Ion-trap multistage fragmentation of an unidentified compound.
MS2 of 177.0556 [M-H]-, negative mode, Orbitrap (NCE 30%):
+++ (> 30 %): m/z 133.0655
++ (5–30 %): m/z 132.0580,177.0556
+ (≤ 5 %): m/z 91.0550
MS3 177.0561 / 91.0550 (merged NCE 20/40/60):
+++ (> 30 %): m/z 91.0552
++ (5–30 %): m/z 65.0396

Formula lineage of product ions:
C10H9O3-, minus C3H2O3 gives C7H7-
- What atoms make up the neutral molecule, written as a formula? C10H10O3
- State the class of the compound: Benzofuranones
- Molecular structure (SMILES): CCC1OC(=O)c2cc(O)ccc21
- Compound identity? 3-ethyl-6-hydroxyphthalide
- Where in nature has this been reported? Curvularia lunata
